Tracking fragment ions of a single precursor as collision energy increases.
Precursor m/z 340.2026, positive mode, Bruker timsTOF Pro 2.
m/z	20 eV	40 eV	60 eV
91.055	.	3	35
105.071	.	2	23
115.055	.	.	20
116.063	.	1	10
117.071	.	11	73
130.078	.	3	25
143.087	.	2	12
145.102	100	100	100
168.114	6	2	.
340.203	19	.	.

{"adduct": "[M+H]+", "fragments": "145.102 C11H13+, 143.087 C11H11+, 130.078 C10H10+, 117.071 C9H9+, 116.063 C9H8+, 115.055 C9H7+, 105.071 C8H9+, 91.055 C7H7+", "formula": "C20H25N3O2", "smiles": "Cc1noc(C2CCN(C(=O)C3(C)CCCc4ccccc43)CC2)n1"}
